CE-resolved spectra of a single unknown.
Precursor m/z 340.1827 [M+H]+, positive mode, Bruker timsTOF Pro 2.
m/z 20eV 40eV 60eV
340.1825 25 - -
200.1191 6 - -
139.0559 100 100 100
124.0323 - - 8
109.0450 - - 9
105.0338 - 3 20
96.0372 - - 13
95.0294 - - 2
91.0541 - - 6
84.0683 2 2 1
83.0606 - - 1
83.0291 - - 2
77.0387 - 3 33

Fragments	139.0559 C8H8FO+, 105.0338 C7H5O+, 96.0372 C6H5F+, 77.0387 C6H5+
Formula	C20H22FN3O
Smiles	COc1ccc(CN2CCN(Cc3ccccc3C#N)CC2)cc1F
